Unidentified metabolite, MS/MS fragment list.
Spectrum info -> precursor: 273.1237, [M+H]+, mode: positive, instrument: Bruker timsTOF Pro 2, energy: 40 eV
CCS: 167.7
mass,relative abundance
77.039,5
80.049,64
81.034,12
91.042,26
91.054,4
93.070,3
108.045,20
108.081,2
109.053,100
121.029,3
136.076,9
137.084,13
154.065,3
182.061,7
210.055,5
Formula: C15H16N2O3
Smiles: CCOc1cccc(COc2ccc(C(N)=O)cc2)n1
